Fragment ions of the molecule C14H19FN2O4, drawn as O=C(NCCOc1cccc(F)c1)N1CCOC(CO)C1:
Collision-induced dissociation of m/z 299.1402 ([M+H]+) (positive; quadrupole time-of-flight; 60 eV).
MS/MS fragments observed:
data = [(70.0290,100),(74.0599,50),(80.0509,39),(95.0292,39),(99.0561,30),(109.0450,55),(118.0868,60),(139.0563,32)]
Ion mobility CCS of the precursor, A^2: 169.3
